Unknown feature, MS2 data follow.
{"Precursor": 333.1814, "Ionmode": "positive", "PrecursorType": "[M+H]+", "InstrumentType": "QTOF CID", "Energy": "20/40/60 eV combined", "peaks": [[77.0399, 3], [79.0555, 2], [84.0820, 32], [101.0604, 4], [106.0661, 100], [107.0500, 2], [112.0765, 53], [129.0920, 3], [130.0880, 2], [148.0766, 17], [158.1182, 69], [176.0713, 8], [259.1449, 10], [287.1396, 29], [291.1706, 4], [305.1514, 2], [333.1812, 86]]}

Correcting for [M+H]+, the parent compound comes out at 333.1814 - 1.0073 = 332.1741 Da.
34 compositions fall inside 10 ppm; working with C18H24N2O4 (+1.6 ppm; RDBE 8).
Key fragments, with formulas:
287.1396 C16H19N2O3+, loss of ethanol (C2H6O)
158.1182 C8H16NO2+, loss of C10H9NO2
112.0765 C6H10NO+, loss of C12H15NO3
106.0661 C7H8N+, loss of C11H17NO4
84.0820 C5H10N+, loss of C13H15NO4; tetrahydropyridinium (piperidine type)
Fragment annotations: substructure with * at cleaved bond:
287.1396 *C(=O)C1CCCN(C(=O)Cc2ccc(NC(C)=O)cc2)C1
158.1182 *N1CCCC(C(=O)OCC)C1
106.0661 *Cc1ccc(N*)cc1
84.0820 *C1CCCN(*)C1
Best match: ethyl 1-[2-(4-acetamidophenyl)acetyl]piperidine-3-carboxylate (C18H24N2O4), SMILES c1cc(CC(=O)N2CCCC(C(=O)OCC)C2)ccc1NC(C)=O
